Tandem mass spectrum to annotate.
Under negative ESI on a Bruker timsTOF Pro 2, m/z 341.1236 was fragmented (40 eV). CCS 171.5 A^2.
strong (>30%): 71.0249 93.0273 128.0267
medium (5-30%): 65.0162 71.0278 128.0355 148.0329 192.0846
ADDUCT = [M-H]-
NEUTRAL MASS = 342.1304
PRECURSOR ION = C15H16F3N4O2-
FRAGMENTS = 148.0329 C4H4F2N3O-; 128.0267 C4H3FN3O-; 93.0273 C2H3F2N2-; 71.0249 C2H3N2O-
FORMULA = C15H17F3N4O2
RDBE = 8
GROUPS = urea; benzene ring; aryl fluoride
NAME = 3-{[3-(difluoromethyl)-1,2,4-oxadiazol-5-yl]methyl}-1-[2-(4-fluorophenyl)-2-methylpropyl]urea
SMILES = CC(C)(CNC(=O)NCc1nc(C(F)F)no1)c1ccc(F)cc1
